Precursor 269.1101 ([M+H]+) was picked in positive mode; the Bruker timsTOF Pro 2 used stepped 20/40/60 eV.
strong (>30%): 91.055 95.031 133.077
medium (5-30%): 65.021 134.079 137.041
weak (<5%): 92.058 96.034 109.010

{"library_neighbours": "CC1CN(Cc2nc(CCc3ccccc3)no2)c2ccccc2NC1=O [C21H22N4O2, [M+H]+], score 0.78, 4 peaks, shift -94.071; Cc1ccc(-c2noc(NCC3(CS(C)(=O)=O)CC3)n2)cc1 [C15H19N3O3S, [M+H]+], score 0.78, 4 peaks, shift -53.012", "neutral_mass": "268.1023", "candidate_formulas": "C8H12N8O3 (-1.5 ppm), C13H14F2N2O2 (+1.8 ppm), C10H15F3N2O3 (-2.4 ppm), C8H15ClF2N6 (+5.0 ppm), C9H21N2O3PS (+6.6 ppm); 20 CHNOPSFCl formulas within 10 ppm", "formula": "C13H14F2N2O2", "precursor_ion": "C13H15F2N2O2+", "fragments": "133.077 C8H9N2+, 95.031 C3H5F2O+, 91.055 C7H7+", "smiles": "Cc1ccc(-c2noc(CCOCC(F)F)n2)cc1"}
